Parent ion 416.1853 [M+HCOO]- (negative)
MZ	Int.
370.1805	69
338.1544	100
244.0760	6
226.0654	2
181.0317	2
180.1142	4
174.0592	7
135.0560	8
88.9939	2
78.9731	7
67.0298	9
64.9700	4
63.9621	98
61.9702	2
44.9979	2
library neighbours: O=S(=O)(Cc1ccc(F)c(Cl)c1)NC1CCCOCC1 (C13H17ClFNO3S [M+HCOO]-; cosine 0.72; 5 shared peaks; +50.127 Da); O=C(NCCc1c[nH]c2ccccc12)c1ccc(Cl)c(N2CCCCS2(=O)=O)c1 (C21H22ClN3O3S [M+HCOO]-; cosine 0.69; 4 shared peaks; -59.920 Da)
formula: C17H29N3O4S
name: rac-N-[(1R,2R)-2-hydroxy-4-[(1H-pyrazol-1-yl)methyl]cyclopentyl]-1-(1-methoxycyclohexyl)methanesulfonamide
smiles: COC1(CS(=O)(=O)NC2CC(Cn3cccn3)CC2O)CCCCC1
instrument: Orbitrap ID-X, MSn scans merged into one pseudo-MS2
collision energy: merged NCE 15/20/40/60
